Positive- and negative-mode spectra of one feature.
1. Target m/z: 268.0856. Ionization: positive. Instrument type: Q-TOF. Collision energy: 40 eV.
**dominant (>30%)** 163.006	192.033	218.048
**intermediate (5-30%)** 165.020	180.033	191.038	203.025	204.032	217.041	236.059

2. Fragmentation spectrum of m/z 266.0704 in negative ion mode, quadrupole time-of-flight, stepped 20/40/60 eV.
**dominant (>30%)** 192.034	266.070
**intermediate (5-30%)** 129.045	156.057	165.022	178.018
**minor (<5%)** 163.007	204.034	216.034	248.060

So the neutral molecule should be 267.0783 from 268.0856 as [M+H]+, 267.0777 from 266.0704 as [M-H]-.
Q: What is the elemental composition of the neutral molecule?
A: C12H14ClN3O2
Q: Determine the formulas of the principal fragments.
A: from the [M-H]- precursor, 192.034 C9H7ClN3-; 178.018 C8H5ClN3-; 165.022 C8H6ClN2-; 156.057 C9H6N3-; 129.045 C8H5N2-
Q: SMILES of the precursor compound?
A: COCC(O)CNc1ccc2cc(Cl)cnc2n1
